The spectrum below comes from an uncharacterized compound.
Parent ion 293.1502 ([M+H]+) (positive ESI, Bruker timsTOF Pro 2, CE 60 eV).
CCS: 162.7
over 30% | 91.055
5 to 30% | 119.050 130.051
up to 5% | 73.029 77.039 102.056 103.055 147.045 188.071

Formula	C15H20N2O4
Smiles	CN(C)CCN(CC(=O)O)C(=O)C1Cc2ccccc2O1
